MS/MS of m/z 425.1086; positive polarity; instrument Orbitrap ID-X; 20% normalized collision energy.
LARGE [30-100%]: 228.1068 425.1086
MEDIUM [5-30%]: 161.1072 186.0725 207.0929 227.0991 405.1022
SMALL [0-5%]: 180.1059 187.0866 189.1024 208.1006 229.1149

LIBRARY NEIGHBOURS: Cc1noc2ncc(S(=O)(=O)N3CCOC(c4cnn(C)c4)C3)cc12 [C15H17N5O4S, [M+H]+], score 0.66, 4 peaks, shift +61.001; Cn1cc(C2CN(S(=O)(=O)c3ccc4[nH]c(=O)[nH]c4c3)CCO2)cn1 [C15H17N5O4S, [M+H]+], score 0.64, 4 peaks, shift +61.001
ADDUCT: [M+H]+
NEUTRAL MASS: 424.1017
FORMULA: C18H18F2N4O4S
FRAGMENTS: 405.1022 C18H18FN4O4S+; 227.0991 C11H13F2N2O+; 207.0929 C11H12FN2O+; 186.0725 C9H10F2NO+; 161.1072 C10H13N2+
SMILES: O=c1[nH]c2ccc(S(=O)(=O)N3CCN(c4ccccc4OC(F)F)CC3)cc2[nH]1
